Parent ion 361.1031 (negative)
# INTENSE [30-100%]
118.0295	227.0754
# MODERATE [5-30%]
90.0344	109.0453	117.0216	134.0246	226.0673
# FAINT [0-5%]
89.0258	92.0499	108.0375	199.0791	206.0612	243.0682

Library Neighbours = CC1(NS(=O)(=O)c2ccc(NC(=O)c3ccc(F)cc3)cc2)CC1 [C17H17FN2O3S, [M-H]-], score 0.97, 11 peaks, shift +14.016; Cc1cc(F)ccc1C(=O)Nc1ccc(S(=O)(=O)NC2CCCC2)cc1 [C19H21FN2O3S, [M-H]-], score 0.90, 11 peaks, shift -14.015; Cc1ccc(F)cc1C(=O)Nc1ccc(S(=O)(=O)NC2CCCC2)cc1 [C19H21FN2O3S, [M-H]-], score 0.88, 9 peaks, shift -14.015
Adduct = [M-H]-
Neutral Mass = 362.1100
Formula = C18H19FN2O3S
Precursor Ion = C18H18FN2O3S-
Fragments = 226.0673 C14H9FNO-, 118.0295 C7H4NO-, 117.0216 C7H3NO-, 109.0453 C7H6F-, 90.0344 C6H4N-
Smiles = Cc1cc(C(=O)Nc2ccc(S(=O)(=O)N3CCCC3)cc2)ccc1F
Instrument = Bruker timsTOF Pro 2
Collision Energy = 60 eV
Ccs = 190.0
